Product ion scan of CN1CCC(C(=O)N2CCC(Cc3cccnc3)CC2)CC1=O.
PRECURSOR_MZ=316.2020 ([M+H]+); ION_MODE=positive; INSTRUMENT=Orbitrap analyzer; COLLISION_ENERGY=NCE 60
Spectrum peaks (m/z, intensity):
44.0493:87 | 55.0176:17 | 55.0540:22 | 82.0648:14 | 84.0804:46 | 94.0647:37 | 96.0440:12 | 112.0753:100 | 122.0598:19 | 134.0961:93 | 140.0703:42 | 160.1117:13 | 177.1383:53
